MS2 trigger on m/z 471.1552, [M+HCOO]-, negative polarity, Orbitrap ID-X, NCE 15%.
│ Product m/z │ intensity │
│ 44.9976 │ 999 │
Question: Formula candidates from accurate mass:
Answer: C21H23ClN6O2 (-0.2 ppm), C18H24ClFN6O3 (-2.9 ppm), C19H27N2O7P (+3.3 ppm); 97 CHNOPSFCl formulas within 5 ppm
Question: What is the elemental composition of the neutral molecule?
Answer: C21H23ClN6O2
Question: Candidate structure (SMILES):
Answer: CC(Oc1ccccc1)C(=O)N1CCN(Cc2nnnn2-c2ccc(Cl)cc2)CC1
